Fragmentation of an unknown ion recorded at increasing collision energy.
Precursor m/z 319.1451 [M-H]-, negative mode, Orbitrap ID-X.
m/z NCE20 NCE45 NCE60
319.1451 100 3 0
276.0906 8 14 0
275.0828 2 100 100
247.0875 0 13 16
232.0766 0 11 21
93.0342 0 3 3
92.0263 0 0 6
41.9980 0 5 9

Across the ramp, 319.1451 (C20H19N2O2-) is the base peak at the low end and 275.0828 (C17H11N2O2-) at the high end.
Question: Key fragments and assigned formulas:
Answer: 276.0906 C17H12N2O2-; 275.0828 C17H11N2O2-; 247.0875 C16H11N2O-; 232.0766 C16H10NO-
Question: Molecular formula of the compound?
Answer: C20H20N2O2
Question: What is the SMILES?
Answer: c1cc(C)nc2cccc(NC(=O)c3ccc(OC(C)C)cc3)c12
